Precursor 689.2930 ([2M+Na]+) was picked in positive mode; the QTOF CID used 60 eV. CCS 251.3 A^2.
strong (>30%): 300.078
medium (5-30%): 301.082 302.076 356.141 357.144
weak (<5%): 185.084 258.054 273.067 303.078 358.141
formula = C17H23N3O2S
smiles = CN(C)C(=O)c1cccc(CSCc2nc(C(C)(C)C)no2)c1
